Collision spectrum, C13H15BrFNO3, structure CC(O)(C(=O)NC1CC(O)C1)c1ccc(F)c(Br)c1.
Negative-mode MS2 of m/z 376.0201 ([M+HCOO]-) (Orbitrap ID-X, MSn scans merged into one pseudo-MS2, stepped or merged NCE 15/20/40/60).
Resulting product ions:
    [41.998,33]
    [43.019,2]
    [44.998,6]
    [78.919,29]
    [86.025,22]
    [117.035,6]
    [137.041,7]
    [156.067,3]
    [214.951,2]
    [216.967,4]
    [259.972,49]
    [330.014,100]
